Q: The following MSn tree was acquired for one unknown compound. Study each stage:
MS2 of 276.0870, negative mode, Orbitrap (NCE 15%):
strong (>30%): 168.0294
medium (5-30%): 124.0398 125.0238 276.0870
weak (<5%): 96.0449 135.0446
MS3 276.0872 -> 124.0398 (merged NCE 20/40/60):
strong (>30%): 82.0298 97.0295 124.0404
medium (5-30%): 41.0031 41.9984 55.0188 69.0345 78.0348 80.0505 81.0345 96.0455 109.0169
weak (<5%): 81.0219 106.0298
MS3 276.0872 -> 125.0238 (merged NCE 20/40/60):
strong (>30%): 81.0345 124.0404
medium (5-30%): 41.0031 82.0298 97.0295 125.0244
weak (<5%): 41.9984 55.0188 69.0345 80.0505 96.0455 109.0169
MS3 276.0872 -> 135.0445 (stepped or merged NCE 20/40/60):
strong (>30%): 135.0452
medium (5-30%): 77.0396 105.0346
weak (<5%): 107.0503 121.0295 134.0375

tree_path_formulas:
C14H14NO5- -(C8H8O3)-> C6H6NO2-
C14H14NO5- -(C8H9NO2)-> C6H5O3-
C14H14NO5- -(C6H7NO3)-> C8H7O2-
Precursor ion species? [M-H]-. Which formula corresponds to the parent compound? C14H15NO5. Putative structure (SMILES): O=C1CCC(C(=O)O)N(C(=O)OCc2ccccc2)C1.
